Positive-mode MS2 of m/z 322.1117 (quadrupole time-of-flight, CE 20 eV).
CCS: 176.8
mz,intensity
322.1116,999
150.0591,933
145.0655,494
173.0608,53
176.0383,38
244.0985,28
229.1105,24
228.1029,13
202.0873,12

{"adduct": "[M+H]+", "precursor_ion": "C16H20NO4S+", "fragments": "173.0608 C11H9O2+; 150.0591 C5H12NO2S+; 145.0655 C10H9O+", "formula": "C16H19NO4S", "name": "1-[3-(ethanesulfonyl)azetidin-1-yl]-2-(6-methyl-1-benzofuran-3-yl)ethan-1-one", "smiles": "CCS(=O)(=O)C1CN(C(=O)Cc2coc3cc(C)ccc23)C1"}
